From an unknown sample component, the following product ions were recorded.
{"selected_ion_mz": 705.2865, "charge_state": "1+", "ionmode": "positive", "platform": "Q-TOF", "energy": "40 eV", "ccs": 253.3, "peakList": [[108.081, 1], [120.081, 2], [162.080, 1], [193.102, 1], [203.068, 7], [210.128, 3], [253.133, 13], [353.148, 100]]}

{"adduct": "[2M+H]+", "formula": "C18H19F3N2O2", "groups": "urea, benzene ring, trifluoromethyl", "smiles": "O=C(NCc1ccccc1)NCc1ccc(COCC(F)(F)F)cc1"}
